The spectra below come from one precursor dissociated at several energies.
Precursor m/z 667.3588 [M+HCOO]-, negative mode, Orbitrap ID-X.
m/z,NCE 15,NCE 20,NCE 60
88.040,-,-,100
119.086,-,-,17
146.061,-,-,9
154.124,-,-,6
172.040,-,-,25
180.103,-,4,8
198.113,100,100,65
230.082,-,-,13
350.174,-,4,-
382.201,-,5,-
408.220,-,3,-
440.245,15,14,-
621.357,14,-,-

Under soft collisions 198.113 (C10H16NO3-) leads; under hard collisions 88.040 (C3H6NO2-) leads.
Empirical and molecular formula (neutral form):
C36H50N2O7
Which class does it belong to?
Phenylpropanoids and polyketides / Macrolactams
Which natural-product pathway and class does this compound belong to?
Polyketides; Macrolides
Give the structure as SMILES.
c1(O)cc2cc(c1)NC(=O)CC(OC)C=CC=CC=CCC(OC(=O)C(C)NC(=O)C1CCCCC1)C(C)C(O)C(C)=CCC2
Name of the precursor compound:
Trienomycin A
